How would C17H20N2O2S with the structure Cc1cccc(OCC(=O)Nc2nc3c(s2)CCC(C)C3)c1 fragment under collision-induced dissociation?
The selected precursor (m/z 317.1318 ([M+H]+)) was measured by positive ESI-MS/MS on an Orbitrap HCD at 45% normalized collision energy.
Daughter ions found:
# > 30 %
168.0715 [C8H12N2S+]; 169.0793 [C8H13N2S+]; 181.0793 [C9H13N2S+]
# 5–30 %
121.0647 [C8H9O+]; 154.0683 [C8H12NS+]; 195.0586 [C9H11N2OS+]; 209.0743 [C10H13N2OS+]
# ≤ 5 %
91.0540 [C7H7+]; 93.0697 [C7H9+]; 109.0648 [C7H9O+]; 126.0245 [C5H6N2S+]; 167.0763; 210.0822 [C10H14N2OS+]; 299.1208 [C17H19N2OS+]; 317.1310 [C17H21N2O2S+]
